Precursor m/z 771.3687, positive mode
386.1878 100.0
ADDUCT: [2M+H]+
FORMULA: C21H24FN3O3
RDBE: 11
INSTRUMENT: Bruker timsTOF Pro 2
COLLISION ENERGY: 20 eV
CCS: 275.9
